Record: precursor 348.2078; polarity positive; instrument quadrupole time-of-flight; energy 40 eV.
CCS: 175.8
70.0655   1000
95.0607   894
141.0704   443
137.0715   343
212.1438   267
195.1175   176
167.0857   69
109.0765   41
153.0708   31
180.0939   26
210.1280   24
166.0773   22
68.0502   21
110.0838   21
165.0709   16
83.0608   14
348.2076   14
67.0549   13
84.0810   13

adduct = [M+H]+
neutral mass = 347.1998
formula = C22H25N3O
fragments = 212.1438 C15H18N+, 195.1175 C15H15+, 167.0857 C13H11+, 141.0704 C11H9+, 137.0715 C7H9N2O+, 109.0765 C6H9N2+, 95.0607 C5H7N2+, 70.0655 C4H8N+
smiles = Cn1cc(CCC(=O)N2CCCC2Cc2ccc3ccccc3c2)cn1
